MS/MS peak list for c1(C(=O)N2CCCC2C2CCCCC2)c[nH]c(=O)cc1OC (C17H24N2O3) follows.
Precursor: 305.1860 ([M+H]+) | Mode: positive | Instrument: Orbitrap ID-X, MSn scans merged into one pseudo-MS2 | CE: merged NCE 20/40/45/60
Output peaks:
- TALL (30-100%): 152.0342 [C7H6NO3+] 152.1433 [C10H18N+] 154.0498 [C7H8NO3+] 305.1861 [C17H25N2O3+]
- MEDIUM (5-30%): 60.0443 67.0541 [C5H7+] 70.0650 [C4H8N+] 77.0021 [C5HO+] 81.0697 [C6H9+] 92.9970 [C5HO2+] 95.0854 [C7H11+] 125.0232 169.0607 [C7H9N2O3+]
- SHORT (0-5%): 65.0021 [C4HO+] 124.0392 [C6H6NO2+] 181.0609 [C8H9N2O3+]
